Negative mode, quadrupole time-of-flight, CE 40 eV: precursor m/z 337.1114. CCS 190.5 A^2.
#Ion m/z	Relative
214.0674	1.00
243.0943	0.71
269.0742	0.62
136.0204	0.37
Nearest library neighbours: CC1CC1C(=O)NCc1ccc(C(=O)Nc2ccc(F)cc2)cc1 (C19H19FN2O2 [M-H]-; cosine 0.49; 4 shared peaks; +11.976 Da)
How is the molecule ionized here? [M-H]-
Monoisotopic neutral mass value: 338.1179
Possible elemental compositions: C18H15FN4O2 (+2.3 ppm), C14H20F2O7 (+2.9 ppm), C18H23FOS2 (+3.7 ppm), C13H15F5N4O (+6.1 ppm), C16H14F4N4 (+9.5 ppm); 75 CHNOPSFCl formulas within 10 ppm
Candidate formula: C18H15FN4O2
Peak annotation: 269.0742 C15H10FN2O2-; 243.0943 C14H12FN2O-; 214.0674 C13H9FNO-; 136.0204 C7H3FNO-
Functional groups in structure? amide; benzene ring; pyrazole; aryl fluoride
Which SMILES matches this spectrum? C(NC(=O)c1cc[nH]n1)c1ccc(C(=O)Nc2ccc(F)cc2)cc1
